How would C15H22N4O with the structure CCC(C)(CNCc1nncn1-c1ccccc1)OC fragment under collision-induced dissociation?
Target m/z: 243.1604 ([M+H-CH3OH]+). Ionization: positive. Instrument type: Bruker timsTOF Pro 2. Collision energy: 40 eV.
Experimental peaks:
x <- c(158.071, 146.072, 131.061, 119.060, 104.050, 98.097, 91.055, 83.072, 77.039)
relInt <- c(5.8, 100.0, 7.4, 3.5, 6.3, 22.7, 6.5, 2.4, 14.3)
assignment <- c("C9H8N3+", "C8H8N3+", NA, NA, NA, "C6H12N+", NA, "C5H9N+", "C6H5+")
Ion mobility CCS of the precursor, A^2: 161.3
